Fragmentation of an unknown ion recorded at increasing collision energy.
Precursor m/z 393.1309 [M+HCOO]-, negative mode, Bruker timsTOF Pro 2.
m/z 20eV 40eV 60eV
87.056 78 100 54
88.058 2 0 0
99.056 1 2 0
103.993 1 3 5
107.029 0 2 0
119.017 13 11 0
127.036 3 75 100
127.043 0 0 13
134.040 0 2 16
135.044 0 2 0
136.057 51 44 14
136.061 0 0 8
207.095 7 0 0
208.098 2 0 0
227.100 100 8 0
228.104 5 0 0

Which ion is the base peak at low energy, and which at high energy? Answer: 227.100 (C11H13F2N2O-) and 127.036 (C7H5F2-), respectively.
1. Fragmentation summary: 227.100 C11H13F2N2O-, 136.057 C8H7FN-, 134.040 C8H5FN-, 127.036 C7H5F2-, 119.017 C4H7O2S-, 87.056 C3H7N2O-
2. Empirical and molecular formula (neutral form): C15H22F2N2O3S
3. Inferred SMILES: CCN(C(=O)NCCc1cccc(F)c1F)C(C)CS(C)(=O)=O
